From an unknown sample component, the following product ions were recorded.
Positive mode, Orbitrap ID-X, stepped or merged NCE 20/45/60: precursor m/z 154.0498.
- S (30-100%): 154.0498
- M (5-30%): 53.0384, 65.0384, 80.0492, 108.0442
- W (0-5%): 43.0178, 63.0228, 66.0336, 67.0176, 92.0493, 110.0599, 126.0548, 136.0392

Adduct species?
[M+H]+
MolecularFormula:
C7H7NO3
Elucidated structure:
Cc1cc(=O)[nH]cc1C(=O)O
